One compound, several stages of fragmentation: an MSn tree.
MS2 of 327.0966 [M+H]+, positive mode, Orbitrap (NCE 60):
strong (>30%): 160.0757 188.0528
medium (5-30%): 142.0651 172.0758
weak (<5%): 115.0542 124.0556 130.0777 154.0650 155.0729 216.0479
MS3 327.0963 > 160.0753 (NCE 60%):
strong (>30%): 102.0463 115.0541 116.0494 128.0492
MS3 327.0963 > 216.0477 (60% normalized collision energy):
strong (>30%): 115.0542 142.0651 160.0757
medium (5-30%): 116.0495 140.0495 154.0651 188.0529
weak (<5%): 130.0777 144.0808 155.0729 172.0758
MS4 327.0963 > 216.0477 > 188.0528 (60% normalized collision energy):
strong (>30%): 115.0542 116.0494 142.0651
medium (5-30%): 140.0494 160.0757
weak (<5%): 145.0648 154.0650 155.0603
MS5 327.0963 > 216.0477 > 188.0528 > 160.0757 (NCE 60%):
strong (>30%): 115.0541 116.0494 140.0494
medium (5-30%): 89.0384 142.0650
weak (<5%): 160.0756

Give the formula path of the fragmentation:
C18H16FN2OS+ -(C6H6FN)-> C12H10NOS+ -(CO)-> C11H10NS+
Composition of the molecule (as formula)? C18H15FN2OS
Candidate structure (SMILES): c1ccc2nc(SCC(=O)Nc3ccccc3F)cc(C)c2c1
